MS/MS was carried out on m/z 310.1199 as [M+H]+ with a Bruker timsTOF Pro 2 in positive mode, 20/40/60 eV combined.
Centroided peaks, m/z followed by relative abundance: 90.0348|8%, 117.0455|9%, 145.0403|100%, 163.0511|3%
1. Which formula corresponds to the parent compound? C17H15N3O3
2. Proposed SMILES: O=C(O)C(CNC(=O)c1cnn2ccccc12)c1ccccc1
